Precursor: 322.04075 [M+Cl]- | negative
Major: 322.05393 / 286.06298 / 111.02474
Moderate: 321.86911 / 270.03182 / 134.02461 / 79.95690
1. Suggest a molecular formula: C16H14ClNO2
2. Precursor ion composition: C16H14Cl2NO2-
3. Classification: Cinnamic acids and derivatives / Cinnamic acid amides
4. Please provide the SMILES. COc1cccc(NC(=O)C=Cc2ccc(Cl)cc2)c1
5. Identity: 2-Propenamide, 3-(4-chlorophenyl)-N-(3-methoxyphenyl)-
6. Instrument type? Orbitrap ID-X, MSn scans merged into one pseudo-MS2
7. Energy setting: stepped or merged NCE 15/20/40/60
